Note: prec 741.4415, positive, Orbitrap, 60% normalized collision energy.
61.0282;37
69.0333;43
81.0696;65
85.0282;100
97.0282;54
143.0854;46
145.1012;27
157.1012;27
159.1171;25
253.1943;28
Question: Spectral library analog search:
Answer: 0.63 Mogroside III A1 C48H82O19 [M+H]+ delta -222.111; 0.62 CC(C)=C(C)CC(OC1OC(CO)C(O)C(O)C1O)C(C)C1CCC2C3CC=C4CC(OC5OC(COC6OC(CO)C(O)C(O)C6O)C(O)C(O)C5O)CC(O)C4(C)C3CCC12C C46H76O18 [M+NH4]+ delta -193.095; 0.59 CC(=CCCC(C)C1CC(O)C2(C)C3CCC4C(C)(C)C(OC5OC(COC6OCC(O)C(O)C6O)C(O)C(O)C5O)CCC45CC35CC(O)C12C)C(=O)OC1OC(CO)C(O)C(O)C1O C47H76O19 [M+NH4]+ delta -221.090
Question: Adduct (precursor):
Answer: [M+H-H2O]+
Question: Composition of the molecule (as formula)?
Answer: C39H66O14
Question: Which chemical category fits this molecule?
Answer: Lipids and lipid-like molecules / Steroids and steroid derivatives
Question: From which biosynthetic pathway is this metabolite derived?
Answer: Terpenoids / Steroids
Question: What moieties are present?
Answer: alcohol; glycoside; steroid-type tetracycle
Question: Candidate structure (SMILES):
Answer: OCC1OC(OC2C(OC3CCC4(C)C(CCC5C4CCC4(C)C5C(O)C5OC(O)(CCC(C)C)C(C)C54)C3)OC(CO)C(O)C2O)C(O)C(O)C1O
Question: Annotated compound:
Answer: Anemarrhenasaponin I
Question: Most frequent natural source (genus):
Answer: Anemarrhena
